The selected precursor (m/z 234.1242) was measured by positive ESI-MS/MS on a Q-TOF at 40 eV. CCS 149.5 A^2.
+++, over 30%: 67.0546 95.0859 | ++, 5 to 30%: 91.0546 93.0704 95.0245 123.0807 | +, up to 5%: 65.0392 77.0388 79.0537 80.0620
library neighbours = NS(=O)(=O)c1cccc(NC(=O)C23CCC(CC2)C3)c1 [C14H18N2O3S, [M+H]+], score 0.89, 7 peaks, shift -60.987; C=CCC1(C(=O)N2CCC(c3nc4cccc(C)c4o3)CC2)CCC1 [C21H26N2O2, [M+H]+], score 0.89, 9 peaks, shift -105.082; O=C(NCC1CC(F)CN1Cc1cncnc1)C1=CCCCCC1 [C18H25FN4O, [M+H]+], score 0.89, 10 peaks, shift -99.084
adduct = [M+H-CH3OH]+
formula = C13H19N3O3
smiles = C1CCC(NC(=O)c2cc[nH]n2)C(C(=O)OC)CC1
